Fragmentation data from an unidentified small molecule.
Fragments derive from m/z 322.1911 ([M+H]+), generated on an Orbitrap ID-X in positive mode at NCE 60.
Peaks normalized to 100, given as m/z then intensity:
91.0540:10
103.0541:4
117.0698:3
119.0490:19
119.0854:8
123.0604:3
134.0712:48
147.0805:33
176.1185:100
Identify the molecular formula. C20H23N3O
Can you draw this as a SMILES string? C=CCc1cccc(CNc2nc3ccccc3n2CCC)c1O
